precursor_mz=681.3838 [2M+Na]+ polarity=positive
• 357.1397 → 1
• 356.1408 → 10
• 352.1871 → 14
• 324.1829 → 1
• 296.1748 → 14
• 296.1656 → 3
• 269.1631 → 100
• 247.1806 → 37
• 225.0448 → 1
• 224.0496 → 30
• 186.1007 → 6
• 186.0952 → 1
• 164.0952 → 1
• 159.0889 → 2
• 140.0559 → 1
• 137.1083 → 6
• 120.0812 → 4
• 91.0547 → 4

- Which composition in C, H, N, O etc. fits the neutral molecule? C16H23N7O
- Identify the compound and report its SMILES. n12nnnc1ccc(N1CCCN(C(=O)CC3CCCC3)CC1)n2
- Instrument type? Bruker timsTOF Pro 2
- Which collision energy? 60 eV
- Collision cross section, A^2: 247.3
